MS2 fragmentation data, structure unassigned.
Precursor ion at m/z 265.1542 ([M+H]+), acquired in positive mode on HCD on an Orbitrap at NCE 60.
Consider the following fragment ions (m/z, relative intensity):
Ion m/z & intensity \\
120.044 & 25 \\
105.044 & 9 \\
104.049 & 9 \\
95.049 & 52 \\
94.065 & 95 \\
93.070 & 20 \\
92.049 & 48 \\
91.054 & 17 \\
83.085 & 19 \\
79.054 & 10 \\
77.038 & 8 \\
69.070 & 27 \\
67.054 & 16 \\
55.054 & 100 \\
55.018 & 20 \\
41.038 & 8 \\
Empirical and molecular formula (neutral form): C14H20N2O3. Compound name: Vorinostat. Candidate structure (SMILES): O=C(CCCCCCC(=O)Nc1ccccc1)NO.
